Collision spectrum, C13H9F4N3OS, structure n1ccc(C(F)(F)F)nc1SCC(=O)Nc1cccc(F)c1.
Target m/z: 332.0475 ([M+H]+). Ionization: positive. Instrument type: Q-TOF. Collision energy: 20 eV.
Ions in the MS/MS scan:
193.0049 77
195.0014 4
221.0000 100 C7H4F3N2OS+
222.9968 6 C12H3N2OS+
Ion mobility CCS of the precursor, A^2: 168.9
